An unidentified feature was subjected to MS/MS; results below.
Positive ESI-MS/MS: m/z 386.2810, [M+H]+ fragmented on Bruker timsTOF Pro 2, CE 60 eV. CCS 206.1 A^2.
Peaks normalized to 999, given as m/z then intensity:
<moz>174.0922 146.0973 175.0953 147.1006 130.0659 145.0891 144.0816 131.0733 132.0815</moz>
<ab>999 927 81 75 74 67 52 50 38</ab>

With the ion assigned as [M+H]+, the free molecule has mass 386.2810 - 1.0073 = 385.2737.
Formula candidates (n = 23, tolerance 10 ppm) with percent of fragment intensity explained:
C16H35N9S +0.3 ppm, 46%
C23H35N3O2 +2.1 ppm, 97%
C18H33F2N7 -7.3 ppm, 46%
C28H35N -8.4 ppm, 51%
C19H31N9 +9.0 ppm, 51%
Peak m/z 174.0922 is consistent with C11H12NO+, a subformula of C23H35N3O2 but not of C28H35N.
The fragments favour C23H35N3O2 (+2.1 ppm; RDBE 8).
Proposed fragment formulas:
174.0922 C11H12NO+, loss of C12H24N2O
146.0973 C10H12N+, loss of C13H24N2O2
145.0891 C10H11N+, loss of C13H25N2O2
144.0816 C10H10N+, loss of C13H26N2O2
132.0815 C9H10N+, loss of C14H26N2O2
131.0733 C9H9N+, loss of C14H27N2O2
130.0659 C9H8N+, loss of C14H28N2O2
Observed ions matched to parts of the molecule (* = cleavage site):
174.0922 *Cc1ccc2c(c1)CCC(=O)N2C
On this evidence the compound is 1-methyl-6-({4-[3-(morpholin-4-yl)propyl]piperidin-1-yl}methyl)-1,2,3,4-tetrahydroquinolin-2-one (C23H35N3O2), SMILES CN1C(=O)CCc2cc(CN3CCC(CCCN4CCOCC4)CC3)ccc21.
